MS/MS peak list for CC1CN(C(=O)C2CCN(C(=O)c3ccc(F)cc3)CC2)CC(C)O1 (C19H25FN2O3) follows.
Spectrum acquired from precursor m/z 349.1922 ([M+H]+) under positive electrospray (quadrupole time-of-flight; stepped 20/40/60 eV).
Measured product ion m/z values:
74.0152[2], 75.0229[5], 95.0292[37], 98.0965[3], 116.1074[9], 123.0245[100], 206.0981[10], 209.1651[3], 234.0932[8], 349.1927[53].
